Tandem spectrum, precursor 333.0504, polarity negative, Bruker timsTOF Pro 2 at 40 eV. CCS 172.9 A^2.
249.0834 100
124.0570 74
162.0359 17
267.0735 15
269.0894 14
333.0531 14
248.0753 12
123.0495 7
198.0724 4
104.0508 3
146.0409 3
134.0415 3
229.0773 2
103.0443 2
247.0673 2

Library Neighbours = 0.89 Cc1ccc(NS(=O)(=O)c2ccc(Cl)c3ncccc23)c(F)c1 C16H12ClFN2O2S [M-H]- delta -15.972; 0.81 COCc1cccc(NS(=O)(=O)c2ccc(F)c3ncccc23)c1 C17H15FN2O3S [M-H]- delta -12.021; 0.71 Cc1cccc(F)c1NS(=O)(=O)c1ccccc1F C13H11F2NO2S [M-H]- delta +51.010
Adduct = [M-H]-
Candidate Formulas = C16H12F2N2O2S (-3.2 ppm), C10H17ClF2N2O4S (+3.3 ppm), C15H11FN2O6 (-7.3 ppm), C19H6N6O (-7.9 ppm); 109 CHNOPSFCl formulas within 10 ppm
Formula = C16H12F2N2O2S
Fragments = 124.0570 C7H7FN-
Groups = aniline nitrogen; sulfonamide; benzene ring; pyridine; aryl fluoride
Smiles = Fc1ccc2ncc(S(=O)(=O)Nc3ccc(C)cc3F)cc2c1
Name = 6-fluoro-N-(2-fluoro-4-methylphenyl)quinoline-3-sulfonamide
